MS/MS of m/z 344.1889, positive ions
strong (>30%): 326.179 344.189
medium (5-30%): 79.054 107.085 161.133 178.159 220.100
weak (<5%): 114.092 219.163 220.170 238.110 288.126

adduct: [M+H]+
candidate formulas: C17H29NO4S (-0.3 ppm), C14H30FNO5S (-3.6 ppm), C18H25N5S (-4.2 ppm); 17 CHNOPSFCl formulas within 5 ppm
formula: C17H29NO4S
fragments: 326.179 C17H28NO3S+, 220.100 C9H18NO3S+, 219.163 C14H21NO+, 178.159 C12H20N+, 161.133 C12H17+, 107.085 C8H11+, 79.054 C6H7+
smiles: CC(C)S(=O)(=O)CC(=O)N1CC(C)(C)OC2(CC3CCC2C3)C1
instrument: Orbitrap ID-X
collision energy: NCE 20
